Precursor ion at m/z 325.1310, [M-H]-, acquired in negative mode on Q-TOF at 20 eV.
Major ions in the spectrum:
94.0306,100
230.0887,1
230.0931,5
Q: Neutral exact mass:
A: 326.1379
Q: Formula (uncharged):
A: C17H18N4O3
Q: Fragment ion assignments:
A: 230.0931 C12H12N3O2-, 94.0306 C5H4NO-
Q: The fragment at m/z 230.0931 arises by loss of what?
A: C5H5NO
Q: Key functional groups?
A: amide; methoxy; nitrile; pyridine; pyrrolidine
Q: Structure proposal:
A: COC1CC(COc2cccnc2)N(C(=O)c2cc(C#N)c[nH]2)C1
Q: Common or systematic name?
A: 5-[(2S,4R)-4-methoxy-2-[(pyridin-3-yloxy)methyl]pyrrolidine-1-carbonyl]-1H-pyrrole-3-carbonitrile
